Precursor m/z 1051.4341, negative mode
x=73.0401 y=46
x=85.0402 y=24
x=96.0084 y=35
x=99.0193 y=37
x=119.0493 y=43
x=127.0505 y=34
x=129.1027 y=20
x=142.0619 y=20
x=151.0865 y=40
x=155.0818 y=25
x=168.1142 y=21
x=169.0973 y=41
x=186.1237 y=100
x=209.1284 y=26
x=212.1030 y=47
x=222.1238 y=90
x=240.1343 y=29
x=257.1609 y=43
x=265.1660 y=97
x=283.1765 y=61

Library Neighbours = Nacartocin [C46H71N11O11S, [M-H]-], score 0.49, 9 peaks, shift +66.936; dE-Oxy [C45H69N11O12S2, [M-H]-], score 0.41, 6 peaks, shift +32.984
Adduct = [M+HCOO]-
Formula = C43H66N12O12S2
Fragments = 240.1343 C11H18N3O3-; 222.1238 C11H16N3O2-; 168.1142 C8H14N3O-; 85.0402 C3H5N2O-; 73.0401 C2H5N2O-
Class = Amino acids, peptides, and analogues
Np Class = Amino acids and Peptides / Oligopeptides
Smiles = CCC(C)C1NC(=O)C(Cc2ccc(O)cc2)NC(=O)C(N)CSSCC(C(=O)N2CCCC2C(=O)NC(CC(C)C)C(=O)NCC(N)=O)NC(=O)C(CC(N)=O)NC(=O)C(CCC(N)=O)NC1=O
Name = oxystin
Reported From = Oxystelma esculentum
Instrument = Orbitrap ID-X
Collision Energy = NCE 60%
